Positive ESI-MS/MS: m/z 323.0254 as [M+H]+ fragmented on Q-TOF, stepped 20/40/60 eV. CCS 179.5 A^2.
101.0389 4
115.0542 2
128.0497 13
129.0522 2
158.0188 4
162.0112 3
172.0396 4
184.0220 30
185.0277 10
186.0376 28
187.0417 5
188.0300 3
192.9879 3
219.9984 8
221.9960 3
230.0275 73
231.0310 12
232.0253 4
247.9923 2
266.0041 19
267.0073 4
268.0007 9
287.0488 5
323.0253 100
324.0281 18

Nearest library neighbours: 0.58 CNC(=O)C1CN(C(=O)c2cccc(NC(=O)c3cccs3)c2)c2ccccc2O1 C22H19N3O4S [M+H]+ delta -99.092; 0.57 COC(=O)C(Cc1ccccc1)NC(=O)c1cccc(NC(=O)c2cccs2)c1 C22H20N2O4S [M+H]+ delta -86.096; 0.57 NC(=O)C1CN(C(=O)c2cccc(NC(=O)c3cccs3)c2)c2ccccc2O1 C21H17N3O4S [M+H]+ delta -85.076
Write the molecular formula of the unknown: C14H11ClN2O3S
Product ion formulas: 287.0488 C14H11N2O3S+; 266.0041 C12H9ClNO2S+; 230.0275 C12H8NO2S+; 219.9984 C11H7ClNS+; 186.0376 C11H8NS+; 184.0220 C11H6NS+; 101.0389 C8H5+
Total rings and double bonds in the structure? 10
Best-matching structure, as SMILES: CNC(=O)c1cnc(C=Cc2ccc(C(=O)O)cc2Cl)s1
